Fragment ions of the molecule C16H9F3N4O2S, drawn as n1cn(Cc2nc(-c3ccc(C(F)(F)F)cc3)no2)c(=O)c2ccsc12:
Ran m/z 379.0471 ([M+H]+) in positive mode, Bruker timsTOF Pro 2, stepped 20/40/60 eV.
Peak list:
126.001 ... 15 | 135.002 ... 58 | 135.986 ... 4 [C6H2NOS+] | 137.017 ... 10 | 138.001 ... 4 | 145.027 ... 18 [C7H4F3+] | 150.997 ... 4 | 165.012 ... 49 | 193.007 ... 19 | 199.049 ... 27 [C9H6F3N2+] | 322.026 ... 5 | 379.047 ... 100 [C16H10F3N4O2S+]
Collision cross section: 189.3
